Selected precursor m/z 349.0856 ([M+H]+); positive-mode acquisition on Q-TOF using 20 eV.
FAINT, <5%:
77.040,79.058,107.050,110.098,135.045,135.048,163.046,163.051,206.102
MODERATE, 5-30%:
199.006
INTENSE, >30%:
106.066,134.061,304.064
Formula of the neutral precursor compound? C16H16N2O5S. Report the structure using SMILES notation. Cc1cc(C(=O)O)ccc1S(=O)(=O)NC(C(N)=O)c1ccccc1.
